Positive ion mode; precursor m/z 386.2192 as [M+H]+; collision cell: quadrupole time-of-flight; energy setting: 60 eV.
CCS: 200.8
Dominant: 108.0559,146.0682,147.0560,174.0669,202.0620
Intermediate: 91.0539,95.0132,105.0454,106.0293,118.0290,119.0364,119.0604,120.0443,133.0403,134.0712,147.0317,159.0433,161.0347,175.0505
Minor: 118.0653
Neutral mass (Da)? 385.2114
Molecular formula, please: C20H27N5O3
Parent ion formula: C20H28N5O3+
Which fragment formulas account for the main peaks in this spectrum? 202.0620 C10H8N3O2+; 174.0669 C9H8N3O+; 147.0560 C8H7N2O+
Rings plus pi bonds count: 10
Annotation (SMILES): CC1CN(C2CCOCC2)CCN1C(=O)c1ccc(=O)n(-c2cnn(C)c2)c1
